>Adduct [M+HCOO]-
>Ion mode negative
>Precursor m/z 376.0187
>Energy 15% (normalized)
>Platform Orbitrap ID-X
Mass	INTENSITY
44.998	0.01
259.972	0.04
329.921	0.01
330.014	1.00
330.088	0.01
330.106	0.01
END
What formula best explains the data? C13H15BrFNO3
Assign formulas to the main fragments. 330.014 C13H14BrFNO3-; 259.972 C12H7BrNO-
Proposed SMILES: CC(O)(C(=O)NC1CC(O)C1)c1ccc(F)c(Br)c1
